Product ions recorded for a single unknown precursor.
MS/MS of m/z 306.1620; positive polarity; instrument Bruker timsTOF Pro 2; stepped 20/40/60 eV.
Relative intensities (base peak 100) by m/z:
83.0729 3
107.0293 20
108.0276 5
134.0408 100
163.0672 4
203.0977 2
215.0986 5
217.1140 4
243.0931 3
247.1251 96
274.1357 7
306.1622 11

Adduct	[M+H]+
Neutral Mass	305.1540
Precursor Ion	C16H21FN3O2+
Fragments	247.1251 C14H16FN2O+; 134.0408 C8H5FN+; 107.0293 C7H4F+
Formula	C16H20FN3O2
Rdbe	8
Groups	amide, methoxy, tertiary amine, nitrile, benzene ring, pyrrolidine, aryl fluoride
Smiles	c1c(CN2CCCC2(COC)C(=O)NC)ccc(C#N)c1F
Name	1-[(4-cyano-3-fluorophenyl)methyl]-2-(methoxymethyl)-N-methylpyrrolidine-2-carboxamide
